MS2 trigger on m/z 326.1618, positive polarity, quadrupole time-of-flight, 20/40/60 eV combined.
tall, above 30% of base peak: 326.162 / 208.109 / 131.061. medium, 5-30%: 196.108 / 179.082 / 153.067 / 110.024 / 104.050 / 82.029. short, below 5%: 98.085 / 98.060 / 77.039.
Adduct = [M+H]+
Formula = C17H19N5O2
Smiles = Cc1cc(C(=O)N2CCN(Cc3nc4ccccc4[nH]3)CC2)on1
